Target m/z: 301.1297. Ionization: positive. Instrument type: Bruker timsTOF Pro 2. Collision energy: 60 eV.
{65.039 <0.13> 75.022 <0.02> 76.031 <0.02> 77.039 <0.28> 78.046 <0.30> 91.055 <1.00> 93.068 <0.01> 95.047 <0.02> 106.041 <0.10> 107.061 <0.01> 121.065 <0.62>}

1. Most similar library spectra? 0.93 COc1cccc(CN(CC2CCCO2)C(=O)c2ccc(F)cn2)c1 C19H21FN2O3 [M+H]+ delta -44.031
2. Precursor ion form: [M+H]+
3. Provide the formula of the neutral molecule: C15H16N4O3
4. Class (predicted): Organoheterocyclic compounds > Imidazopyrimidines
5. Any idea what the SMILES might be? COc1cccc(Cn2cnc3c2c(=O)n(C)c(=O)n3C)c1
